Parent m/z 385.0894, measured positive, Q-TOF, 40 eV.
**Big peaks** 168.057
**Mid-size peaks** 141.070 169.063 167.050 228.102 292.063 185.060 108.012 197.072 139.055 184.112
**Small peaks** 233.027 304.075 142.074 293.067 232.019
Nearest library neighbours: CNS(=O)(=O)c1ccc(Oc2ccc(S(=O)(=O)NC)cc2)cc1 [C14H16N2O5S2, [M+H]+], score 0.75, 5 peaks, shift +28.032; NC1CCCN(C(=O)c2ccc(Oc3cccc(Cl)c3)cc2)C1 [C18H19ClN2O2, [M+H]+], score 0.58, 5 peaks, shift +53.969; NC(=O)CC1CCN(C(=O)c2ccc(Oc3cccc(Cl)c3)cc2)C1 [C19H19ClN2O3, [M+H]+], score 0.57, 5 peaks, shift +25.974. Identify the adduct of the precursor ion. [M+H]+. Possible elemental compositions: C14H21ClO10 (-0.5 ppm), C16H20N2O5S2 (+2.0 ppm), C14H22FO7PS (+3.5 ppm), C23H19Cl2F (-6.9 ppm), C18H14FN4O3P (+8.8 ppm); 193 CHNOPSFCl formulas within 10 ppm. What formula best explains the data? C16H20N2O5S2. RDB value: 8. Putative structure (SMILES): CN(C)S(=O)(=O)c1ccc(Oc2ccc(S(=O)(=O)N(C)C)cc2)cc1.
